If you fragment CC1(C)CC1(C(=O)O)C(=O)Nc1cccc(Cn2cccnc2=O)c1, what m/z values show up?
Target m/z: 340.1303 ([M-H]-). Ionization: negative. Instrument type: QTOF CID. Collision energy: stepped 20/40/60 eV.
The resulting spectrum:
>30% | 340.1300, 95.0242, 200.0827
5-30% | 296.1403, 113.0601
<5% | 227.1192
Collision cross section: 190.6
